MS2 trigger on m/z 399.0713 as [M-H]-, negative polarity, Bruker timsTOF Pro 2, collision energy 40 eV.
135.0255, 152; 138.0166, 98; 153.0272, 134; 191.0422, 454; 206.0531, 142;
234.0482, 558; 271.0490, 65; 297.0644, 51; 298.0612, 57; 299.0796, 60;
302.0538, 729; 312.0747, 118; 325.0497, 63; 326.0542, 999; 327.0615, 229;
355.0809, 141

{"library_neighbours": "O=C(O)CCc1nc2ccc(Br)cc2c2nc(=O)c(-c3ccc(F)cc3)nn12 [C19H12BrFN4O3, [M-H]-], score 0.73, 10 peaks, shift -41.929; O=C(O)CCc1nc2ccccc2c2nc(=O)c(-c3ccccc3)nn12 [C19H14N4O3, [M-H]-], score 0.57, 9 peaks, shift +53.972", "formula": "C19H11F3N4O3", "fragments": "355.0809 C18H10F3N4O-, 326.0542 C17H7F3N3O-", "neutral_losses": "CO2 (carbon dioxide) to 355.0809", "smiles": "Fc1cc2nc(CCC(=O)O)n3nc(-c4ccc(F)cc4)c(=O)nc3c2cc1F", "name": "3-[9,10-difluoro-3-(4-fluorophenyl)-2-oxo-2H-[1,2,4]triazino[2,3-c]quinazolin-6-yl]propanoic acid"}
